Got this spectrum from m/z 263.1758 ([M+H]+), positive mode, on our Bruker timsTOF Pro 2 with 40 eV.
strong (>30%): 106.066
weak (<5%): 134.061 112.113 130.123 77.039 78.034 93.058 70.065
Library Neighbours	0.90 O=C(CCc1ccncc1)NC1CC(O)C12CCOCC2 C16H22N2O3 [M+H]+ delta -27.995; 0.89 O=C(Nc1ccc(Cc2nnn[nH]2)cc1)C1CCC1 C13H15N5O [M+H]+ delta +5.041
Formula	C15H22N2O2
Precursor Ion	C15H23N2O2+
Smiles	N1(C(=O)CCc2ccncc2)CCC(C(C)O)CC1
